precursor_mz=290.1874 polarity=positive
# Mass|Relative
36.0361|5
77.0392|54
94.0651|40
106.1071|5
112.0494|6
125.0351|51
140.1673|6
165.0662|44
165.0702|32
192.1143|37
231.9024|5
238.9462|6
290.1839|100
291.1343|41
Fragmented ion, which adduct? [M+H-H2O]+. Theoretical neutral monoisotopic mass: 307.1896. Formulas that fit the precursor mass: C16H25N3O3 (+3.6 ppm), C14H22FN7 (-4.5 ppm), C16H25F4N (-5.3 ppm), C10H26N7O2P (+6.9 ppm), C13H29N3O3S (-7.4 ppm); 15 CHNOPSFCl formulas within 10 ppm. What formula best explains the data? C16H25N3O3. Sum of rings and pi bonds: 6. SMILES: O=C(CCc1nc(C2CCCC2)no1)NC1CCCCC1O. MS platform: Bruker timsTOF Pro 2. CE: 20/40/60 eV combined. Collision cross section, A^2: 170.7.
